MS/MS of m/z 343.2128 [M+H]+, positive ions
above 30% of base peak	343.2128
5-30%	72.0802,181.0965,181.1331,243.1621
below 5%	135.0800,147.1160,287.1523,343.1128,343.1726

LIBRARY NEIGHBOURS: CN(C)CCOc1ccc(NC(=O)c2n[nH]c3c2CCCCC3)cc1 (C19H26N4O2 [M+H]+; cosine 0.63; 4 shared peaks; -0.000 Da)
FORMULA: C19H26N4O2
FRAGMENTS: 181.1331 C10H17N2O+; 181.0965 C9H13N2O2+; 72.0802 C4H10N+
GROUPS: carbamate, benzene ring, pyrazole
SMILES: CC(C)(C)OC(=O)N1CCCN(c2[nH]ncc2-c2ccccc2)CC1
INSTRUMENT: Orbitrap ID-X
COLLISION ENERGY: 20% (normalized)
